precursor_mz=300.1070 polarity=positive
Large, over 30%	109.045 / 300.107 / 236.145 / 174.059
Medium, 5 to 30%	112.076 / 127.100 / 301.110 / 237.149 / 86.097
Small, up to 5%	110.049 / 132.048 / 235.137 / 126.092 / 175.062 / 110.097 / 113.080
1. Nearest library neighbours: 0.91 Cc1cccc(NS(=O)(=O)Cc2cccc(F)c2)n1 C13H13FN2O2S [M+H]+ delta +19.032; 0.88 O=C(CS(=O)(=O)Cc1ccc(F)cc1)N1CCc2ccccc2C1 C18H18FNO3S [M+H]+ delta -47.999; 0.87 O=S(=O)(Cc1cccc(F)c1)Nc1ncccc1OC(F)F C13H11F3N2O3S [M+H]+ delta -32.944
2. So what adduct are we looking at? [M+H]+
3. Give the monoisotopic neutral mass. 299.0991
4. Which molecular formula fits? C14H18FNO3S
5. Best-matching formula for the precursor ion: C14H19FNO3S+
6. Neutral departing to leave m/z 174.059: C7H7FO
7. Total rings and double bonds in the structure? 6
8. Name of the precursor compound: 2-[(3-fluorophenyl)methanesulfonyl]-1-(piperidin-1-yl)ethan-1-one
9. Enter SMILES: N1(C(=O)CS(=O)(=O)Cc2cccc(F)c2)CCCCC1
10. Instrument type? Bruker timsTOF Pro 2
11. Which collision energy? 20 eV
12. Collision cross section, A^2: 159.9
